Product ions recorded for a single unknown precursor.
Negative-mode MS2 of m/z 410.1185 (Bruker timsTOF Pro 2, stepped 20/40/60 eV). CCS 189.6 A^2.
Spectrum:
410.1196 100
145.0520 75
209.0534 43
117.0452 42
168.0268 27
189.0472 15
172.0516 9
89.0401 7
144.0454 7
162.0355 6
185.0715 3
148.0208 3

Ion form [M-H]-; neutral M computed as 410.1185 + 1.0073 = 411.1258.
Mass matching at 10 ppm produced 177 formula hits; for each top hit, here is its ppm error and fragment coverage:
C19H15F2N7O2 +0.6 ppm, 100%
C21H21N3O4S +1.2 ppm, 100%
C13H17N9O7 +1.7 ppm, 100%
While C19H15F2N7O2 and C13H17N9O7 explain an equal share of the peaks, the assignment goes to C19H15F2N7O2 (+0.6 ppm, RDBE 15).
Key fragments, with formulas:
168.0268 C8H4F2NO-, loss of C11H10N6O
162.0355 C9H5FNO-, loss of C10H9FN6O
145.0520 C7H5N4-, loss of C12H9F2N3O2
144.0454 C9H6NO-, loss of C10H8F2N6O
89.0401 C7H5-, loss of C12H9F2N7O2
Observed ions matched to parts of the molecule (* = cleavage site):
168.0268 *C(=O)NCc1ccc(F)cc1F
145.0520 *n1nnc(-c2ccccc2)n1
Spectrum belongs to N-[(2,4-difluorophenyl)methyl]-2-{5-[(5-phenyl-2H-1,2,3,4-tetrazol-2-yl)methyl]-1,2,4-oxadiazol-3-yl}acetamide (C19H15F2N7O2); structure given as O=C(Cc1noc(Cn2nnc(-c3ccccc3)n2)n1)NCc1ccc(F)cc1F.
